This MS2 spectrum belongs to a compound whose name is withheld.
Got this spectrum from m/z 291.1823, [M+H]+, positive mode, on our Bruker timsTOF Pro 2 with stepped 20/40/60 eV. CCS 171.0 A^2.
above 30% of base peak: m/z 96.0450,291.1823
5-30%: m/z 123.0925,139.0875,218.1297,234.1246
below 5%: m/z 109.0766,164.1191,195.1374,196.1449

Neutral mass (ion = [M+H]+): 291.1823 - 1.0073 = 290.1750 Da.
For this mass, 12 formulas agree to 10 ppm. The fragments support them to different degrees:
C12H23FN4O3 -1.4 ppm, 61%
C15H22N4O2 +2.6 ppm, 100%
C8H19FN10O +7.9 ppm, 100%
C12H26N4O2S -9.0 ppm, 61%
Equal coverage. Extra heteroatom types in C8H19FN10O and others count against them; C15H22N4O2 stands (+2.6 ppm, RDBE 7).
Assign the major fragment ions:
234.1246 C12H16N3O2+, loss of C3H7N
218.1297 C12H16N3O+, loss of C3H7NO
196.1449 C10H18N3O+, loss of C5H5NO
164.1191 C9H14N3+, loss of C6H9NO2
139.0875 C7H11N2O+, loss of C8H12N2O
123.0925 C7H11N2+, loss of C8H12N2O2
96.0450 C5H6NO+, loss of C10H17N3O
Parts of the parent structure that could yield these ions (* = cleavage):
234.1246 *OCC(*)c1c(C)nn(Cc2ncc(C)o2)c1C
218.1297 *CC(*)c1c(C)nn(Cc2ncc(C)o2)c1C
196.1449 *n1nc(C)c(C2COCCN2C)c1C
96.0450 *Cc1ncc(C)o1
The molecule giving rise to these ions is Cc1cnc(Cn2nc(C)c(C3COCCN3C)c2C)o1 (C15H22N4O2).
